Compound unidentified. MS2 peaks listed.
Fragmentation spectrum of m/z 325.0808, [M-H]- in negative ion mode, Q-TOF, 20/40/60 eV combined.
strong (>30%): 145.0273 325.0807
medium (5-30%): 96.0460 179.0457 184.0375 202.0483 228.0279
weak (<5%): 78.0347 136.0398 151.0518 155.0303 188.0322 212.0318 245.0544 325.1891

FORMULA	C15H13F3N2O3
SMILES	O=C(CNC(=O)c1ccc(C(F)(F)F)cc1)NCc1ccco1
NAME	N-[(furan-2-yl)methyl]-2-{[4-(trifluoromethyl)phenyl]formamido}acetamide
